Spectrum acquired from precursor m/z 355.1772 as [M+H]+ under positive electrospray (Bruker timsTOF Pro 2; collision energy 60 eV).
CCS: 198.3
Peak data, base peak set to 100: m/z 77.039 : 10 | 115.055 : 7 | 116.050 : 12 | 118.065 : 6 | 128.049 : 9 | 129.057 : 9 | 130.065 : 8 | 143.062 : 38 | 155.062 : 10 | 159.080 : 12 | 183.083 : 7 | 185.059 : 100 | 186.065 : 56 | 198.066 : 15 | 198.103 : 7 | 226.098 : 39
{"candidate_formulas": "C13H28Cl2N6O (-0.7 ppm), C19H22N4O3 (+2.1 ppm), C18H27ClN2O3 (-3.1 ppm), C14H31ClN4S2 (+5.8 ppm), C19H27FO3S (+9.7 ppm); 51 CHNOPSFCl formulas within 10 ppm", "formula": "C19H22N4O3", "fragments": "226.098 C13H12N3O+; 198.103 C12H12N3+; 198.066 C11H8N3O+; 155.062 C10H7N2+; 143.062 C9H7N2+; 128.049 C9H6N+; 77.039 C6H5+", "diagnostic_ions": "77.039 = phenyl", "smiles": "O=C(Nc1cc(-c2ccccc2)nn1C1CC1)C(=O)NC1CC(CO)C1"}
